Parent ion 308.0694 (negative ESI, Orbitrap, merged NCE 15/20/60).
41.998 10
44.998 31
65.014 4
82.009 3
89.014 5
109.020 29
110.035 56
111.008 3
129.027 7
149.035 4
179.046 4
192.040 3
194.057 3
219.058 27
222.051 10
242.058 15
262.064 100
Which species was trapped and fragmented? [M+HCOO]-. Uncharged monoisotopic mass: 263.0718. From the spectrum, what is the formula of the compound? C9H11F2N3O4. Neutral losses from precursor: CH2O2 (formic acid from the adduct) to 262.064. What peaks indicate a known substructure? 41.998 = cyanate. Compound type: Nucleosides, nucleotides, and analogues > Pyrimidine nucleosides > Pyrimidine 2-deoxyribonucleosides. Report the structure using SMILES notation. Nc1ccn(C2OC(CO)C(O)C2(F)F)c(=O)n1. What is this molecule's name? gemcitabine. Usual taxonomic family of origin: Trichocomaceae.
